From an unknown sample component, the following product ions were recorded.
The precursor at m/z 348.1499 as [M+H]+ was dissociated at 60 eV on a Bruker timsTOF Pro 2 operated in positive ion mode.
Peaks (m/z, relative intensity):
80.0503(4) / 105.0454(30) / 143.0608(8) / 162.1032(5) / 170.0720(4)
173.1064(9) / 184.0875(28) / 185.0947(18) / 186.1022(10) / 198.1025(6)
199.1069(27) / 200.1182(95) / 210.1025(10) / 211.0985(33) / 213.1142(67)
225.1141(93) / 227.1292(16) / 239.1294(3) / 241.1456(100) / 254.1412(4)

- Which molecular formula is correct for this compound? C16H21N5O2S
- Structure, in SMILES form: Cc1nc(-c2cccnc2)nc(N2CCN(S(C)(=O)=O)CC2)c1C
